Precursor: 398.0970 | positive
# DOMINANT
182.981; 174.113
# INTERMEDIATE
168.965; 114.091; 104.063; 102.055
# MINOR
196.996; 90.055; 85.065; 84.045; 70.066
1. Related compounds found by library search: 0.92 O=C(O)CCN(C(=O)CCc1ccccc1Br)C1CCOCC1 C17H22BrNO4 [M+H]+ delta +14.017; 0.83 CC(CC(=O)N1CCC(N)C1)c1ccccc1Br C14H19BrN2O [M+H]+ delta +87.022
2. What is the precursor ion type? [M+H]+
3. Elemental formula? C18H24BrNO4
4. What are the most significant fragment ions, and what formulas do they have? 182.981 C8H8Br+; 174.113 C8H16NO3+; 168.965 C7H6Br+; 114.091 C6H12NO+; 104.063 C8H8+
5. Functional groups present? carboxylic acid; amide; benzene ring; aryl bromide
6. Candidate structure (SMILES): CC(CC(=O)N(CCC(=O)O)C1CCOCC1)c1ccccc1Br
7. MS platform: Bruker timsTOF Pro 2
8. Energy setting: 40 eV
9. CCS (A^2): 175.9
